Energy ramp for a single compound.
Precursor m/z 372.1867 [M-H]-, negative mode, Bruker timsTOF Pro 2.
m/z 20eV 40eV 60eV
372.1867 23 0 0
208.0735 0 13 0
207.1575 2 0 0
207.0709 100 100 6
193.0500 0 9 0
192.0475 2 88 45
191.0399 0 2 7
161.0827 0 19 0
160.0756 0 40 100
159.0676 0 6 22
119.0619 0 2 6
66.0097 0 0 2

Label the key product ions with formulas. 207.0709 C9H11N4S-, 161.0827 C8H9N4-, 159.0676 C8H7N4-
Provide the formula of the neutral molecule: C19H27N5OS
Canonical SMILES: CSc1nc2nc(C)c(CC(=O)NC(C)C3CC4CCC3C4)c(C)n2n1
